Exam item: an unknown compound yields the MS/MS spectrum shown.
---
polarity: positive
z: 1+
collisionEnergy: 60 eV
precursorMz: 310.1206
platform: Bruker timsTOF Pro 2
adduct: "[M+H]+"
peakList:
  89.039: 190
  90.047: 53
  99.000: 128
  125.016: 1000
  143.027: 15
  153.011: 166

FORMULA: C16H20ClNO3
SMILES: Cc1cc(Cl)cc(C(=O)N2CCCC(CCC(=O)O)C2)c1
